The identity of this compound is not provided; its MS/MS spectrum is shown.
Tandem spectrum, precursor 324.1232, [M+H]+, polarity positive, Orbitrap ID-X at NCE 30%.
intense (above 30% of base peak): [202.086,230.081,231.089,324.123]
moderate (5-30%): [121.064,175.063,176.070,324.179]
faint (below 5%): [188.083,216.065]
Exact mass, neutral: 323.1158
State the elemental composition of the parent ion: C19H18NO4+
Fragment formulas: 231.089 C13H13NO3+; 230.081 C13H12NO3+; 216.065 C12H10NO3+; 202.086 C12H12NO2+; 176.070 C10H10NO2+; 175.063 C10H9NO2+; 121.064 C8H9O+
Fragment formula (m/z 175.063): C10H9NO2+
What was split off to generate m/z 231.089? C6H5O
Formula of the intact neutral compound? C19H17NO4
What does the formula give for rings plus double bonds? 12
List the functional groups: amide, benzene ring
What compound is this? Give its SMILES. Cc1cc(=O)oc2cc(NC(=O)C(C)Oc3ccccc3)ccc12
